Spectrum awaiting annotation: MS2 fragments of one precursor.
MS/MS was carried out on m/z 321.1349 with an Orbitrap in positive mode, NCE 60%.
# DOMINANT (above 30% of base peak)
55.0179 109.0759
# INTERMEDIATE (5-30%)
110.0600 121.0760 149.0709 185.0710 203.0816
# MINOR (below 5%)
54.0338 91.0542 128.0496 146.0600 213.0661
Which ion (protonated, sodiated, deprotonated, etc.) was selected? [M+H]+. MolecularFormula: C18H16N4O2. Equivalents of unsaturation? 13. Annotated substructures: amide, benzene ring, pyridine, pyrimidine. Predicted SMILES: Cc1cccnc1NC(=O)Cn1cnc(-c2ccccc2)cc1=O.
